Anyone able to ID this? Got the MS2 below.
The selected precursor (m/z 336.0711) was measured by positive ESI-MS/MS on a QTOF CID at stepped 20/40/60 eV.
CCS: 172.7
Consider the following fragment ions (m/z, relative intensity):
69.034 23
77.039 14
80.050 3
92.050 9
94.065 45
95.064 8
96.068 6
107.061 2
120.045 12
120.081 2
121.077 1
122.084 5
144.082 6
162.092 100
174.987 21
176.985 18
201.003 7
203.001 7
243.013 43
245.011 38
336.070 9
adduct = [M+H]+
neutral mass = 335.0633
precursor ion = C15H19BrN3O+
fragments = 243.013 C9H12BrN2O+; 174.987 C5H8BrN2+; 162.092 C10H12NO+; 120.045 C7H6NO+; 94.065 C6H8N+; 92.050 C6H6N+; 77.039 C6H5+; 69.034 C4H5O+
diagnostic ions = 77.039 = phenyl
formula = C15H18BrN3O
rdbe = 8
groups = amide; benzene ring; pyrazole; aryl bromide
smiles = Cc1nn(C(C)CC(=O)Nc2ccccc2)c(C)c1Br
name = 3-(4-bromo-3,5-dimethyl-1H-pyrazol-1-yl)-N-phenylbutanamide
